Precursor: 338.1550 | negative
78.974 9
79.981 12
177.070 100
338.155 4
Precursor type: [M-H]-. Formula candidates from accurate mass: C16H25N3O3S (+1.8 ppm), C15H27ClFNO4 (+3.0 ppm), C9H19F6N7 (+4.9 ppm), C18H23F2NO3 (-6.9 ppm), C12H21N9OS (+9.7 ppm); 41 CHNOPSFCl formulas within 10 ppm. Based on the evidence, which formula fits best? C16H25N3O3S. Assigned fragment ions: 177.070 C6H13N2O2S-; 79.981 H2NO2S-; 78.974 HNO2S-. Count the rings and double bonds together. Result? 6. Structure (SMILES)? CCc1ccccc1CNC(=O)N1CCC(CS(N)(=O)=O)CC1. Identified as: N-[(2-ethylphenyl)methyl]-4-(sulfamoylmethyl)piperidine-1-carboxamide. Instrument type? Bruker timsTOF Pro 2. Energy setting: stepped 20/40/60 eV. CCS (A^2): 190.7.
